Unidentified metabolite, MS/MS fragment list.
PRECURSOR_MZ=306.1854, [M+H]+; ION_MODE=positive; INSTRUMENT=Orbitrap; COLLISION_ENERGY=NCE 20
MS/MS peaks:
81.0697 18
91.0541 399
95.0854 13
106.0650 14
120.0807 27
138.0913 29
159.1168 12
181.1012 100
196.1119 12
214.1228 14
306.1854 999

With [M+H]+ as the ion type, we get M = 306.1854 - 1.0073 = 305.1781.
Mass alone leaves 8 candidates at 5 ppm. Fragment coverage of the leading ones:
C21H23NO +0.5 ppm, 100%
C11H21F2N7O +1.8 ppm, 100%
C13H27N3O3S +2.7 ppm, 11%
C18H24FNO2 -3.2 ppm, 82%
C16H23F4N +4.8 ppm, 74%
Equal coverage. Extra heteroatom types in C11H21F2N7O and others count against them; C21H23NO stands (+0.5 ppm, RDBE 11).
Sub-formulas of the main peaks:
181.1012 C14H13+, loss of C7H11NO
91.0541 C7H7+, loss of C14H17NO; benzyl/tropylium
What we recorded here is N,N-dibenzyl-3-cyclohexene-1-carboxamide, with formula C21H23NO and SMILES O=C(C1CC=CCC1)N(Cc1ccccc1)Cc1ccccc1.
Stereochemistry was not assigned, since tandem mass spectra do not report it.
